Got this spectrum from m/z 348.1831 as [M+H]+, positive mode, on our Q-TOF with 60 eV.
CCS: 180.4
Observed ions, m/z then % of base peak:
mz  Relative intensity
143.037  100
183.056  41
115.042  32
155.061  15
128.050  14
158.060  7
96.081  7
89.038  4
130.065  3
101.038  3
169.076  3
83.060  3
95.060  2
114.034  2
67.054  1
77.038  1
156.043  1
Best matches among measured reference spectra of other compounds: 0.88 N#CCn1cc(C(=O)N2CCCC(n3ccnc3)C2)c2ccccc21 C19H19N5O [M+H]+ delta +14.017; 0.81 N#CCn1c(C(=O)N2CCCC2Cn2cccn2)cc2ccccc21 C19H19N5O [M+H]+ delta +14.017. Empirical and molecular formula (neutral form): C20H21N5O. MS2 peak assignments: 183.056 C11H7N2O+; 158.060 C10H8NO+; 155.061 C10H7N2+; 130.065 C9H8N+; 128.050 C9H6N+; 115.042 C8H5N+; 101.038 C8H5+; 96.081 C6H10N+. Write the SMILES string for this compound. C1(n2cc(C)cn2)CCCN(C(=O)c2cc3ccccc3n2CC#N)C1.
